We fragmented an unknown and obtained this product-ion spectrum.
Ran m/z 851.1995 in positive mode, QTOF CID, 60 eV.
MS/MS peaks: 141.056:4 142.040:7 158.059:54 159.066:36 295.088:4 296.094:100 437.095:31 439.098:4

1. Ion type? [2M+Na]+
2. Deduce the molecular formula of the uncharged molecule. C21H19FN2O4S
3. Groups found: amide; methoxy; aniline nitrogen; sulfonamide; benzene ring; aryl fluoride
4. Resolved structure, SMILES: COc1ccccc1N(CC(=O)Nc1cccc(F)c1)S(=O)(=O)c1ccccc1
